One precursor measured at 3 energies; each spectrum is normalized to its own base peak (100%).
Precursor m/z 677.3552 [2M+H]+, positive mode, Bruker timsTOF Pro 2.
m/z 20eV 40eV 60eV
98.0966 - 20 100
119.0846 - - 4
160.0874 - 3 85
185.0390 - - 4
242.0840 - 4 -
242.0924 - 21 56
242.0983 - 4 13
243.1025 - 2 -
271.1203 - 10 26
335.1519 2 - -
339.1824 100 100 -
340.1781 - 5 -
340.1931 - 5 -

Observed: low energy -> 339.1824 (C19H23N4O2+) base peak; high energy -> 98.0966 (C6H12N+) base peak.
1. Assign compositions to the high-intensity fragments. 339.1824 C19H23N4O2+; 271.1203 C14H15N4O2+; 242.0924 C13H12N3O2+; 160.0874 C9H10N3+; 98.0966 C6H12N+
2. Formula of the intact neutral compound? C19H22N4O2
3. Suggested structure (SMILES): n1ccc(-c2cccc(NC(=O)C3CC(=O)N(C4CCCC4)C3)c2)[nH]1
